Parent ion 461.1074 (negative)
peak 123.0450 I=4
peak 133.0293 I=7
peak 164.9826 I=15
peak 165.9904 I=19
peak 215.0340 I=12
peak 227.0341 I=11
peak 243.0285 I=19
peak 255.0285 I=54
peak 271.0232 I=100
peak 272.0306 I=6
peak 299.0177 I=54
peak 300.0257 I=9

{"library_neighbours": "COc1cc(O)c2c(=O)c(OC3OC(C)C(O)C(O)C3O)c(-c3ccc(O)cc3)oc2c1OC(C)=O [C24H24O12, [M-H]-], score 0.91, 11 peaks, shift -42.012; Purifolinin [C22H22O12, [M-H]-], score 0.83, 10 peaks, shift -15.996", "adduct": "[M-H]-", "formula": "C22H22O11", "precursor_ion": "C22H21O11-", "class": "Flavonoid glycosides", "groups": "phenol; alcohol; methoxy; glycoside; benzene ring", "smiles": "COc1cc(O)c2c(=O)c(OC3OC(C)C(O)C(O)C3O)c(-c3ccc(O)cc3)oc2c1O", "instrument": "Orbitrap ID-X", "collision_energy": "NCE 60%"}
